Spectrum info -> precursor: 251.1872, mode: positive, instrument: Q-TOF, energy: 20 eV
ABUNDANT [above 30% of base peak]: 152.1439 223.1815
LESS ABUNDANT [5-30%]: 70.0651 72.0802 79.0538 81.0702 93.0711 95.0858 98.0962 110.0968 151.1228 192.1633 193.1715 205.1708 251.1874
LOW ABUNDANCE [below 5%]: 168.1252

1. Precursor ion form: [M+H]+
2. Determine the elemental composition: C13H22N4O
3. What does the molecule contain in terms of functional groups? alcohol; secondary amine
4. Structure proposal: C=C(C)CNC1CCCCC1n1cc(CO)nn1
